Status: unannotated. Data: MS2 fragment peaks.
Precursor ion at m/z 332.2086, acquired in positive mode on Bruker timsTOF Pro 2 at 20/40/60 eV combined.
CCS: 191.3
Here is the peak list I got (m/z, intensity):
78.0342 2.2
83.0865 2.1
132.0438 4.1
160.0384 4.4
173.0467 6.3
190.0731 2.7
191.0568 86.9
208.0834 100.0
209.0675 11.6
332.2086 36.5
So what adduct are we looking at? [M+H]+
Identify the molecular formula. C17H25N5O2
Give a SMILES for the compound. CCC(NC(=O)c1nc2ncc(CCO)cn2n1)C1CCCCC1
